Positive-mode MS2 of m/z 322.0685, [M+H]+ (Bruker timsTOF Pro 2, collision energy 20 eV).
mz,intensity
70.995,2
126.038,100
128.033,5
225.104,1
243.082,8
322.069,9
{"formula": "C14H15N3O2S2", "smiles": "CCc1nc(CN(c2ccc(C#N)cc2)S(C)(=O)=O)cs1", "name": "N-(4-cyanophenyl)-N-[(2-ethyl-1,3-thiazol-4-yl)methyl]methanesulfonamide"}
